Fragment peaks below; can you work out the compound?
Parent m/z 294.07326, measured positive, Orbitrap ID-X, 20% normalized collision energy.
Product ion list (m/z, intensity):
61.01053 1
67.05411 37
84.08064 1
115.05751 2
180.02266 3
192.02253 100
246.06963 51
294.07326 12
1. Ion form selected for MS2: [M+H]+
2. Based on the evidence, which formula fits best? C13H15N3OS2
3. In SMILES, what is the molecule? C1CCC(CSC)N1C(=O)c1ncnc2sccc12
